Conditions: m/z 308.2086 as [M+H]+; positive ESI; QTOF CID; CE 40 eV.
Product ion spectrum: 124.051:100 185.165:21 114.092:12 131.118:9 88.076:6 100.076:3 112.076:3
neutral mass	307.2008
precursor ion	C15H26N5O2+
fragments	185.165 C10H21N2O+; 131.118 C6H15N2O+; 124.051 C5H6N3O+; 114.092 C6H12NO+; 88.076 C4H10NO+
diagnostic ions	100.076 = methylene-morpholinium
formula	C15H25N5O2
rdbe	6
groups	amide, tertiary amine, aniline nitrogen, morpholine, pyrazole
smiles	CN1CCOC(CN(CC2CC2)C(=O)c2cnn(C)c2N)C1
